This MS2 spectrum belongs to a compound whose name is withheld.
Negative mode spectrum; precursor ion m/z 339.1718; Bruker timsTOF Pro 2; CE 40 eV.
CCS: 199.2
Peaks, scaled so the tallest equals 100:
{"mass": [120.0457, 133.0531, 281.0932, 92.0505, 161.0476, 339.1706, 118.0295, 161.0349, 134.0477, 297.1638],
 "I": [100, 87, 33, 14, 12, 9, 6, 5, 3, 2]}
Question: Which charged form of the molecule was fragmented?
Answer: [M-H]-
Question: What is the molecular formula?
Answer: C20H24N2O3
Question: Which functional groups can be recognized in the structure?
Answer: amide, methoxy, benzene ring
Question: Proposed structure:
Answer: COc1ccc(C(NC(=O)c2ccc(NC(C)=O)cc2)C(C)C)cc1
Question: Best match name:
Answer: 4-acetamido-N-[1-(4-methoxyphenyl)-2-methylpropyl]benzamide
